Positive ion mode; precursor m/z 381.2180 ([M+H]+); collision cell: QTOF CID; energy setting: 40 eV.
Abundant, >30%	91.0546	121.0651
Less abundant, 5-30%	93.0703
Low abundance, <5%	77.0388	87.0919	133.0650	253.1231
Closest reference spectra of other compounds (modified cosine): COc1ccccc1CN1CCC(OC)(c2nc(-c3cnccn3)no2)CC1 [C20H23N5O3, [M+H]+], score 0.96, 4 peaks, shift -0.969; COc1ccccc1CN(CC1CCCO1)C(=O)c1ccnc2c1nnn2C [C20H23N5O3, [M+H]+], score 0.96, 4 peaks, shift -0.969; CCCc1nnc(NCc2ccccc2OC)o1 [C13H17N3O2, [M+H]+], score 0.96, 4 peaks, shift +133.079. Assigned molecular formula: C23H28N2O3. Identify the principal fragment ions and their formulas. 121.0651 C8H9O+; 93.0703 C7H9+; 91.0546 C7H7+. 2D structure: COc1ccccc1CN1CCN(C(=O)CC2CCOc3ccccc32)CC1.
